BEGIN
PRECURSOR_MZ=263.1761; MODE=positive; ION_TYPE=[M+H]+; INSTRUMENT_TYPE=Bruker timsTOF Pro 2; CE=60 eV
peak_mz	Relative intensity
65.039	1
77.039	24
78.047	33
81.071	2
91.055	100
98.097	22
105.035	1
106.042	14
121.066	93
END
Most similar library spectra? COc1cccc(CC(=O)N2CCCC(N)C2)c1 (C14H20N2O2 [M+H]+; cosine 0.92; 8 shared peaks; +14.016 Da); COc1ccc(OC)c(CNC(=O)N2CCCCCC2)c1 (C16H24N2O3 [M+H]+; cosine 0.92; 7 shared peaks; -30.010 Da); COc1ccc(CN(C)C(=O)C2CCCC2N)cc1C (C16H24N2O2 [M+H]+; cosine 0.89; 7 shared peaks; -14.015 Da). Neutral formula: C15H22N2O2. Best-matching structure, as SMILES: COc1cccc(CC(=O)N2CCCC(CN)C2)c1.
